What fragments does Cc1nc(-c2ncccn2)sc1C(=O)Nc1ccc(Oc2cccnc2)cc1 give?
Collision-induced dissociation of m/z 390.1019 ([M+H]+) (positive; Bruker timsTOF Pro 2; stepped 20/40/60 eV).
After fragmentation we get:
m/z 73.0110: 43 | 106.0408: 86 | 134.0725: 42 | 176.0286: 101 <C8H6N3S+> | 178.0442: 476 <C8H8N3S+> | 204.0233: 276 <C9H6N3OS+> | 213.0665: 126 <C12H9N2O2+> | 390.1030: 1000 <C20H16N5O2S+>.
